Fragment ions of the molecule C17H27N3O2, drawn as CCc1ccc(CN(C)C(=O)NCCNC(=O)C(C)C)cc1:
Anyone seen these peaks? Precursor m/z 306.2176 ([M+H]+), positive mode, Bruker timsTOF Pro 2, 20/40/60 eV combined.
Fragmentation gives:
+++ [30-100%]	119.086 [C9H11+]
++ [5-30%]	87.055 [C3H7N2O+] 91.054 [C7H7+] 104.062 [C8H8+] 117.070 [C9H9+] 150.128 [C10H16N+] 157.098 [C7H13N2O2+]
+ [0-5%]	77.039 [C6H5+] 79.054 [C6H7+] 103.054 [C8H7+] 114.092 [C6H12NO+] 249.196
